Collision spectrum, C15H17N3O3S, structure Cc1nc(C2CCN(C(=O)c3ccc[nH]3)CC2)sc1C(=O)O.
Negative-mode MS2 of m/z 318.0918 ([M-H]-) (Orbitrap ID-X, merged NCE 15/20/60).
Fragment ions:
strong (>30%): 66.034 [C4H4N-] 274.102 [C14H16N3OS-]
medium (5-30%): 41.998 [CNO-] 70.996
weak (<5%): 109.040 [C5H5N2O-] 135.056 [C7H7N2O-]
